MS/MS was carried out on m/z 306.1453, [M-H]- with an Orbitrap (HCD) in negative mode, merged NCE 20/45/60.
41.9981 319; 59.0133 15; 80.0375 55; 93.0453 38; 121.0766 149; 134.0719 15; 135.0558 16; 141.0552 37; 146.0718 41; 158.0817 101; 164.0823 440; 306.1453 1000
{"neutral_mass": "307.1532", "formula": "C15H21N3O4", "smiles": "O=C(O)CC1(NC(=O)C2CCc3cncn3C2)CCCOC1"}
